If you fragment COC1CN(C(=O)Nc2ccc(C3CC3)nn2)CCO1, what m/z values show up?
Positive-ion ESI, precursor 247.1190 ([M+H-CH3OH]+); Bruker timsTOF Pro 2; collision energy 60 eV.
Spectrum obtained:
69.0084:31 77.0384:32 78.0334:34 79.0288:94 80.0492:35 84.0444:100 92.0496:80 107.0241:61 117.0448:41 119.0608:44 136.0502:25 162.0667:40
